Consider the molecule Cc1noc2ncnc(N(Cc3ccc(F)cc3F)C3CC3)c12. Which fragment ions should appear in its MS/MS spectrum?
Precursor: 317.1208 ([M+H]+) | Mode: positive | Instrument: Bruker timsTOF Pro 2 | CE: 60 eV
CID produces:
**>30%** 127.036
**5-30%** 101.020 107.029
CCS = 167.1
